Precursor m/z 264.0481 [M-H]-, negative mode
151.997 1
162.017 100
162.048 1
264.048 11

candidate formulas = C7H15Cl2F2N3O (-2.4 ppm), C9H8FN7S (+3.0 ppm), C10H10F3NO4 (-3.1 ppm); 15 CHNOPSFCl formulas within 5 ppm
formula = C10H10F3NO4
smiles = CC(O)(Cn1cc(C(F)(F)F)ccc1=O)C(=O)O
instrument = Orbitrap ID-X
collision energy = NCE 20
